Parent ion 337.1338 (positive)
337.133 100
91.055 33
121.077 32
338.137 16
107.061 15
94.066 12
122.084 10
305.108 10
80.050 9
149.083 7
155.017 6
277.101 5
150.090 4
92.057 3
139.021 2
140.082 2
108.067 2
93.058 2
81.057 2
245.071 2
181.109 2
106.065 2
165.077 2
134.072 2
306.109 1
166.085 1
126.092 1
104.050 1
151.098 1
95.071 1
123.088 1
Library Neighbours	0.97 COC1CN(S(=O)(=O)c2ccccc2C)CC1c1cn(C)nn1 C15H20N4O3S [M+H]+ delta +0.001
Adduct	[M+H]+
Neutral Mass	336.1256
Formula	C15H20N4O3S
Rdbe	8
Groups	methoxy; sulfonamide; benzene ring; pyrrolidine
Smiles	COC1CN(S(=O)(=O)c2ccc(C)cc2)CC1c1cn(C)nn1
Instrument	Bruker timsTOF Pro 2
Collision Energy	stepped 20/40/60 eV
Ccs	177.1
